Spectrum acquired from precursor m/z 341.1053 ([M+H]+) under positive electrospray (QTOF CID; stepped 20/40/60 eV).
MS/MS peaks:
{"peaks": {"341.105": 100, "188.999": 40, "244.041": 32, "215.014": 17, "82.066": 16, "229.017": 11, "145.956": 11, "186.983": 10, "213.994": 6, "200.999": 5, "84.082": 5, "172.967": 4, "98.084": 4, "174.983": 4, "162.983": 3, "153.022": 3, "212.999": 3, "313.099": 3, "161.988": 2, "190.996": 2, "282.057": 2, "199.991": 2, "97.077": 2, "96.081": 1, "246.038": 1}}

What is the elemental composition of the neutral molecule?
C14H18Cl2N6
Can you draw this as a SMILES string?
Cn1cc(CCN2CCN(c3ncc(Cl)cc3Cl)CC2)nn1
